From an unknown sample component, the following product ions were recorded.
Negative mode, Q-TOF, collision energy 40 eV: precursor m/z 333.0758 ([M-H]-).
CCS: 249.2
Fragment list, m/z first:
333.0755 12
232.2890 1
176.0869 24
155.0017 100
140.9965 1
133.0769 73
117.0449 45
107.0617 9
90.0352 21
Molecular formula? C15H15ClN4O3
Give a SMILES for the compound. O=C(O)c1cn[nH]c1C1CCCCN1C(=O)c1ccc(Cl)cn1
